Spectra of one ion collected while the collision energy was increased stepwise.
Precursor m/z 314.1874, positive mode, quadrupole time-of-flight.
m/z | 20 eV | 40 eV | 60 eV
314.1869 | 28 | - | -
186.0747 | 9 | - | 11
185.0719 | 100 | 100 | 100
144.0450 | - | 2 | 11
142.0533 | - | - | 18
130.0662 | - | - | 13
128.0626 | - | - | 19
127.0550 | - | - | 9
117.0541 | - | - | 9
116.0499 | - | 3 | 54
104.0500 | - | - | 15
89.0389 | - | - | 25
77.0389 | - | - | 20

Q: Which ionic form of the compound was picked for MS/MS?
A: [M+H]+
Q: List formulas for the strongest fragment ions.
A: 185.0719 C11H9N2O+, 142.0533 C9H6N2+, 104.0500 C7H6N+, 77.0389 C6H5+
Q: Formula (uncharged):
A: C18H23N3O2
Q: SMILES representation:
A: Cc1nn(-c2ccccc2)cc1C(=O)NCC1CCC(C)(C)O1
